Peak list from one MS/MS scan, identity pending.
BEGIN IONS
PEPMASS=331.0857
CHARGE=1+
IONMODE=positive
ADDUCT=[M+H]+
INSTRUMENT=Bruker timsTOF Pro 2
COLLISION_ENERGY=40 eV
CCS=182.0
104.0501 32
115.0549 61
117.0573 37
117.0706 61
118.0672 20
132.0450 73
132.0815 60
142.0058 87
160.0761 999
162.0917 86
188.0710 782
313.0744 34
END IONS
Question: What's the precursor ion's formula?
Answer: C17H16ClN2O3+
Question: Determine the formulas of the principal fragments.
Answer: 188.0710 C11H10NO2+; 162.0917 C10H12NO+; 160.0761 C10H10NO+; 142.0058 C6H5ClNO+; 132.0450 C8H6NO+
Question: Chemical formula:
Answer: C17H15ClN2O3
Question: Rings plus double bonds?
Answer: 11
Question: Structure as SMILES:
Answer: O=C(Nc1ccc(O)c(Cl)c1)c1cccc(N2CCCC2=O)c1
